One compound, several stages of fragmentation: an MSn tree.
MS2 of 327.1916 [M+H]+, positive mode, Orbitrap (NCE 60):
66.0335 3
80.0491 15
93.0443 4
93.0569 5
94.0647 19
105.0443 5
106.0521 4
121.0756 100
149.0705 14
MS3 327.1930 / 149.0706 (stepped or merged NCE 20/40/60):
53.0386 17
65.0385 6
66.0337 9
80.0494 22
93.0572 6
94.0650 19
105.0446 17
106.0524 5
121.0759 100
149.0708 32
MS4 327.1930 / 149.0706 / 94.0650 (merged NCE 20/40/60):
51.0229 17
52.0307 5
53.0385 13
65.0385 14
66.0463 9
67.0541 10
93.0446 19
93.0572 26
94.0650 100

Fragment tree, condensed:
C17H23N6O+, minus C9H14N4 gives C8H9N2O+, minus C2HNO gives C6H8N+
FORMULA	C17H22N6O
NAME	4-[1-(5-cyclopropyl-1-methyl-1H-pyrazole-4-carbonyl)piperidin-3-yl]pyrimidin-2-amine
SMILES	C1CCN(C(=O)c2cnn(C)c2C2CC2)CC1c1ccnc(N)n1
